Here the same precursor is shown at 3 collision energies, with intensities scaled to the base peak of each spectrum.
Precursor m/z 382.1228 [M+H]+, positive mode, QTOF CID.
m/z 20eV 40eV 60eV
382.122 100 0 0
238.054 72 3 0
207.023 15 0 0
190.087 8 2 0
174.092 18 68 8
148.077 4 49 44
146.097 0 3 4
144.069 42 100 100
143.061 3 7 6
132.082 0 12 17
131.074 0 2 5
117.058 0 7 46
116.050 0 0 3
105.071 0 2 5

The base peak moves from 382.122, C20H20N3O3S+, at the lowest energy to 144.069, C9H8N2+, at the highest.
Q: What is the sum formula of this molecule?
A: C20H19N3O3S
Q: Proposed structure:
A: CC(=O)N1c2ccc(S(=O)(=O)Nc3cccc4cccnc34)cc2CC1C
